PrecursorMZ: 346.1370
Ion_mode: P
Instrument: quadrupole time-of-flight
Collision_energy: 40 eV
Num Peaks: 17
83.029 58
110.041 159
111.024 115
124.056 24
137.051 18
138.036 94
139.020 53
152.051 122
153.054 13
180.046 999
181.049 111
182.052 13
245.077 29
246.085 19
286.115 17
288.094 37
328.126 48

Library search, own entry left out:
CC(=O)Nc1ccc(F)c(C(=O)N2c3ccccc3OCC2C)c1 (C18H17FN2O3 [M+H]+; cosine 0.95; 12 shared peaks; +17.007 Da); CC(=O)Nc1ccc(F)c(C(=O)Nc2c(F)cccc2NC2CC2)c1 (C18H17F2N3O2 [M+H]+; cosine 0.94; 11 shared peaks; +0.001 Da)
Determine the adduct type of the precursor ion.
[M+H]+
Neutral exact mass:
345.1289
Possible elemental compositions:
C19H21FNO2P (+1.0 ppm), C13H23N5O2S2 (+1.2 ppm), C18H17F2N3O2 (+2.4 ppm), C17H19N3O5 (-8.0 ppm), C24H15N3 (+9.1 ppm); 65 CHNOPSFCl formulas within 10 ppm
Which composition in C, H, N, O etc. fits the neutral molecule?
C18H17F2N3O2
Major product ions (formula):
328.126 C18H16F2N3O+; 288.094 C15H12F2N3O+; 180.046 C9H7FNO2+; 152.051 C8H7FNO+
What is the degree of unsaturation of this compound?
11
Compound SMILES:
CC(=O)Nc1ccc(F)c(C(=O)Nc2ccc(F)cc2NC2CC2)c1
